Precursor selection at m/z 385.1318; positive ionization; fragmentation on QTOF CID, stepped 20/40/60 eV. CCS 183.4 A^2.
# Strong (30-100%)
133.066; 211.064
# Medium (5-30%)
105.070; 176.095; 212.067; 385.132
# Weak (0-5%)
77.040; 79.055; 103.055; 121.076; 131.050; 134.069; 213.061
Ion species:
[M+H]+
State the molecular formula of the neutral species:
C21H21ClN2O3
Any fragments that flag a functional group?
77.040 = phenyl
SMILES:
C1CC(=O)N(c2ccc(Cl)c(NC(=O)CC3CCOc4ccccc43)c2)C1
